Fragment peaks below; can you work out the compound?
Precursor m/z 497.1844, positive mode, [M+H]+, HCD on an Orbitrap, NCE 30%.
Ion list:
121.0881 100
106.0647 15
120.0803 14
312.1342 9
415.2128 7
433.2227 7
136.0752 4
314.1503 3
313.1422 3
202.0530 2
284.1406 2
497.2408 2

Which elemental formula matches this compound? C25H28N4O5S
SMILES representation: CCCc1nn2c(c1-c1ccc(OC)c(S(=O)(=O)Nc3ccc(CC)cc3)c1)NC(=O)CCC2=O
